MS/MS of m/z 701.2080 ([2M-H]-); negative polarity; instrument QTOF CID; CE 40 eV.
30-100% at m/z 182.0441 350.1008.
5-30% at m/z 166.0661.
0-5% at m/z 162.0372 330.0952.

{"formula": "C18H16F3NO3", "smiles": "O=C(O)C1CN(C(=O)Cc2ccc3ccccc3c2)CC1C(F)(F)F"}
